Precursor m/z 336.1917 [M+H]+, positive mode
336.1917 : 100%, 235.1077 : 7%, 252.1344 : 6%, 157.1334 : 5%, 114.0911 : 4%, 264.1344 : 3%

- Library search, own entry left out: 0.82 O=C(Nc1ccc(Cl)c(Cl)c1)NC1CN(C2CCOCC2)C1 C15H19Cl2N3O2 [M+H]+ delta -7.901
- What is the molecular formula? C17H25N3O4
- Canonical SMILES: COc1cc(NC(=O)NC2CN(C3CCOCC3)C2)cc(OC)c1
- Instrument: Orbitrap ID-X
- Which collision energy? 20% (normalized)
